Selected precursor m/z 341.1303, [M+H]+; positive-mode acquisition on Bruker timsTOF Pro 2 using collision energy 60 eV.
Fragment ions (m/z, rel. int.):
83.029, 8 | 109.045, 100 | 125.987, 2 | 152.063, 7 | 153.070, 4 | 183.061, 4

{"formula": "C19H17FN2O3", "smiles": "Cc1noc(C)c1NC(=O)c1cccc(OCc2ccc(F)cc2)c1", "name": "N-(3,5-dimethyl-1,2-oxazol-4-yl)-3-[(4-fluorophenyl)methoxy]benzamide"}
